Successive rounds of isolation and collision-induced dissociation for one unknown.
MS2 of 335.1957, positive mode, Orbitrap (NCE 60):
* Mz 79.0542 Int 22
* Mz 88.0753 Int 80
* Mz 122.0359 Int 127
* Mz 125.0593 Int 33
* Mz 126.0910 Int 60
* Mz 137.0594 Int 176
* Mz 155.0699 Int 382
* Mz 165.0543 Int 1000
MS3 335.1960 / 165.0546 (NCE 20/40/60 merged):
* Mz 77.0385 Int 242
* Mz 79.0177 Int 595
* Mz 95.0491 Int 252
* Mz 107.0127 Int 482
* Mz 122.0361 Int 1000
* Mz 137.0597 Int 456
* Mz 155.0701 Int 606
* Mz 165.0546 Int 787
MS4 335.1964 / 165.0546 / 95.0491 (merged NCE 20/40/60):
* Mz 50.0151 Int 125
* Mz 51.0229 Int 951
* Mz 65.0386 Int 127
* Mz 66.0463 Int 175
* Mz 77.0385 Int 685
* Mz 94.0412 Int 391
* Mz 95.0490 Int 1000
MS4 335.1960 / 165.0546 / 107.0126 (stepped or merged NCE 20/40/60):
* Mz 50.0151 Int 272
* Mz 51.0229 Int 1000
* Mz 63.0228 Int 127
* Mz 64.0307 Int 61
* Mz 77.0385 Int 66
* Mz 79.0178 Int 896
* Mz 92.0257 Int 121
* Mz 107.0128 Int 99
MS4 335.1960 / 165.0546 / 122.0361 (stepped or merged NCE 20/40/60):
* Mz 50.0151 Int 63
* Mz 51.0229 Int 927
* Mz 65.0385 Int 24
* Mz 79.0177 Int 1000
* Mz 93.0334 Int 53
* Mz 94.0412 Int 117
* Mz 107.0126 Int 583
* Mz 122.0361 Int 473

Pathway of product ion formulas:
C18H27N2O4+, minus C9H18N2O gives C9H9O3+, minus C3H2O2 gives C6H7O+
C18H27N2O4+, minus C9H18N2O gives C9H9O3+, minus C3H6O gives C6H3O2+
C18H27N2O4+, minus C9H18N2O gives C9H9O3+, minus C2H3O gives C7H6O2+
1. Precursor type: [M+H]+
2. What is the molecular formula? C18H26N2O4
3. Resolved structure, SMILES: C1CN(C2(CNC(=O)c3cc(OC)cc(OC)c3)CCC2)CCO1
